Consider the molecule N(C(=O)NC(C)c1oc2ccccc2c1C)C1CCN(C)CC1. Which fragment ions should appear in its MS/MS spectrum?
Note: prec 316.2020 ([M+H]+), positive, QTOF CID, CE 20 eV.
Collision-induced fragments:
(98.097,176) | (115.123,682) | (141.103,724) | (158.129,70) | (159.081,928) | (316.203,999)
